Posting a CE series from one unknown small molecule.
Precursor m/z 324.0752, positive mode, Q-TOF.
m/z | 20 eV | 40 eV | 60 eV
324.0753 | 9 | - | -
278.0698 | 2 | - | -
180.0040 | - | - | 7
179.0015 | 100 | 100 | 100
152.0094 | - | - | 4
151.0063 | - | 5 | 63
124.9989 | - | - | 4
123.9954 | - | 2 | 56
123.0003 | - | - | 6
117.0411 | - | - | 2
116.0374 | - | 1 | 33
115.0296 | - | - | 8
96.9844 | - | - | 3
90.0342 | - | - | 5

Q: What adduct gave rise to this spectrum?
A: [M+H]+
Q: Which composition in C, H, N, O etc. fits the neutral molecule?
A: C14H14ClN3O4
Q: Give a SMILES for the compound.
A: n1cc(C(=O)N2CC(C)OC(C(=O)O)C2)c2c(Cl)cccn12
